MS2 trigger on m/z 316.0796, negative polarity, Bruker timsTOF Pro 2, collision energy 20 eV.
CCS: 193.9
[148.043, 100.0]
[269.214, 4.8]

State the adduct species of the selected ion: [M-H]-
What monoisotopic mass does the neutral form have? 317.0868
Candidate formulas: C12H19N3O3S2 (+0.3 ppm), C17H16FNO2S (-5.4 ppm), C10H10F3N7O2 (+6.5 ppm), C15H13ClFN5 (+8.0 ppm); 58 CHNOPSFCl formulas within 10 ppm
Suggest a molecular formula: C12H19N3O3S2
Annotate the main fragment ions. 148.043 C5H10NO2S-
Q: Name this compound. N-[(5-ethyl-1,3-thiazol-2-yl)methyl]-1,1-dioxo-1lambda6,4-thiazepane-4-carboxamide
Give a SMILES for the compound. C1CN(C(=O)NCc2ncc(CC)s2)CCS(=O)(=O)C1
